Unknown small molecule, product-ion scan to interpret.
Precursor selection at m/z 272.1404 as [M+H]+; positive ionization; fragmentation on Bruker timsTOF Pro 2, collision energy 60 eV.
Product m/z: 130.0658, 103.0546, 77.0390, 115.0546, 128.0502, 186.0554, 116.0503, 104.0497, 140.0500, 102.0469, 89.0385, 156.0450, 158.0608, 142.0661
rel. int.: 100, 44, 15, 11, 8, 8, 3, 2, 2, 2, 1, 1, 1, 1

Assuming [M+H]+, what neutral mass results? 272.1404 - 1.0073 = 271.1331 Da.
10 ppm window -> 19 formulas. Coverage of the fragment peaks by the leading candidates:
C8H17N9S +1.3 ppm, 38%
C15H17N3O2 +3.9 ppm, 100%
C10H18ClN7 +7.0 ppm, 37%
C10H15F2N7 -9.5 ppm, 89%
C8H14FN9O +9.5 ppm, 96%
Fragment-based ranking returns C15H17N3O2; error = +3.9 ppm, RDBE = 9.
Subformula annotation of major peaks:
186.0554 C11H8NO2+, loss of C4H10N2
130.0658 C9H8N+, loss of C6H10N2O2
128.0502 C9H6N+, loss of C6H12N2O2
77.0390 C6H5+, loss of C9H13N3O2; phenyl
Candidate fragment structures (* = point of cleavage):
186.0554 *C(=O)c1c(O)nc2ccccc2c1C
Confirmed: Cc1c(C(=O)N2CCNCC2)c(O)nc2ccccc12 (C15H17N3O2).
